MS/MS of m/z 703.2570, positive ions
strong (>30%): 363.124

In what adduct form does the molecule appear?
[2M+Na]+
What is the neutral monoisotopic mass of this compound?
340.1336
What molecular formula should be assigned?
C18H17FN4O2
Sum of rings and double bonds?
12
Instrument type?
Bruker timsTOF Pro 2
Which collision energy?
20 eV
Collision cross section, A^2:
254.7
